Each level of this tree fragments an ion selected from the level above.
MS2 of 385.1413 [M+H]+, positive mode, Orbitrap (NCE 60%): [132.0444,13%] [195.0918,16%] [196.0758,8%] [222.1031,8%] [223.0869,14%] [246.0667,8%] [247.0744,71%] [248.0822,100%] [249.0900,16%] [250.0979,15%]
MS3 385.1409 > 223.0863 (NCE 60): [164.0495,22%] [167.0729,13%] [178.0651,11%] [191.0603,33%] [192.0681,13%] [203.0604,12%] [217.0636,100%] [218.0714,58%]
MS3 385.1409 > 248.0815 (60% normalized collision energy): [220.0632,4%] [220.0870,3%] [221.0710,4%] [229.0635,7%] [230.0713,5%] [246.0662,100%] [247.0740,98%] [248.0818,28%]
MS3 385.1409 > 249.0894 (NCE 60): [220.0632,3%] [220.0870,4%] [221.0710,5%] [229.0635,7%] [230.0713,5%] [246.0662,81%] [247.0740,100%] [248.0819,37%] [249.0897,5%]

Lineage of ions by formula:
C21H17N6O2+ -(C6H7N3O)-> C15H10N3O+
MolecularFormula: C21H16N6O2
Structure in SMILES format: n1cc2ccc(C(=O)Nc3cccc(Cn4nc5ccccn5c4=O)c3)cn2c1
